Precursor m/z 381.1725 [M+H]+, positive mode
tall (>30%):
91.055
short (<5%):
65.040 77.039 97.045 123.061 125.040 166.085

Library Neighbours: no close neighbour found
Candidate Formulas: C21H21FN4O2 (+1.0 ppm), C15H26ClFN4O4 (+6.7 ppm), C19H29N2O2PS (-9.2 ppm), C11H25FN10S2 (-9.7 ppm); 96 CHNOPSFCl formulas within 10 ppm
Formula: C21H21FN4O2
Fragments: 125.040 C7H6FO+; 123.061 C8H8F+; 91.055 C7H7+
Diagnostic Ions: 91.055 = benzyl/tropylium
Rdbe: 13
Smiles: Cc1cc(NC(=O)N2CCOc3ccc(F)cc3C2)nn1Cc1ccccc1
Instrument: Bruker timsTOF Pro 2
Collision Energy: 60 eV
Ccs: 191.3
